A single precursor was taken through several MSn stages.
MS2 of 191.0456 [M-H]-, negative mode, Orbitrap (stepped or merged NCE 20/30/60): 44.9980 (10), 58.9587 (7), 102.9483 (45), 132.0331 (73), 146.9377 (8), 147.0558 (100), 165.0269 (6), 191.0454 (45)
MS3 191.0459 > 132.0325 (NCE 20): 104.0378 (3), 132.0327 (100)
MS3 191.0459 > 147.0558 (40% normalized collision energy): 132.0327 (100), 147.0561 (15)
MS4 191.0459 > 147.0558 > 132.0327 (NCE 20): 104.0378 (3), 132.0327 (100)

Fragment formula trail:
C9H7N2O3- -(C2H3O2)-> C7H4N2O-
C9H7N2O3- -(CO2)-> C8H7N2O- -(CH3)-> C7H4N2O-
Formula: C9H8N2O3
Smiles: Cn1c(=O)[nH]c2ccc(C(=O)O)cc21
